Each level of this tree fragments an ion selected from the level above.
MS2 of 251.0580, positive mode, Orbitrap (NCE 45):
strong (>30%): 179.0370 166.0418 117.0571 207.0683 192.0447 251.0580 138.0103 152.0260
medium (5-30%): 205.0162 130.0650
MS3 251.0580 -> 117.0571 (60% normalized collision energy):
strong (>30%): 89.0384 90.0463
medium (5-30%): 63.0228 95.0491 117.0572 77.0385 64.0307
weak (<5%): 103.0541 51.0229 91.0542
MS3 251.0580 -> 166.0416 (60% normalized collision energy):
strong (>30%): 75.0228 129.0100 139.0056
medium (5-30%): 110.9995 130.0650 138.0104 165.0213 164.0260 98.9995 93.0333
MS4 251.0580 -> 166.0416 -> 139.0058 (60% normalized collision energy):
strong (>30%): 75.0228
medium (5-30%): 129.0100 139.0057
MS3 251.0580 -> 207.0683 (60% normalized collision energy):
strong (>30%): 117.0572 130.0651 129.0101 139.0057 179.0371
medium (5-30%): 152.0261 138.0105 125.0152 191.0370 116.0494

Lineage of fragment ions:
C12H12ClN2O2+ -(CO2)-> C11H12ClN2+
Q: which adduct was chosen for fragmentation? [M+H]+
Which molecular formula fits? C12H11ClN2O2
Propose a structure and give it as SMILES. CCc1c(C(=O)O)cnn1-c1ccc(Cl)cc1
What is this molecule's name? 1-(4-chlorophenyl)-5-ethyl-1H-pyrazole-4-carboxylic acid
